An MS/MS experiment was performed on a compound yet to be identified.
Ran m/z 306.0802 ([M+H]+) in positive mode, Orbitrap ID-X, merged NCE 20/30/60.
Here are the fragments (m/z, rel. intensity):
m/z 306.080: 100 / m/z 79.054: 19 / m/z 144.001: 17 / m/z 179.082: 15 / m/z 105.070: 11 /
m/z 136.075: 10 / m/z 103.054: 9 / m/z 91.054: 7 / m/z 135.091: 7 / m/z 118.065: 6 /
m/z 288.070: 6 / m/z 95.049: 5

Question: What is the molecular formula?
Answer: C15H13ClFN3O
Question: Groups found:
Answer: amide, benzene ring, aryl fluoride, aryl chloride
Question: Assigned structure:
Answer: O=C(Nc1ccc(Cl)c(F)c1)c1cc2c(nn1)CCCC2
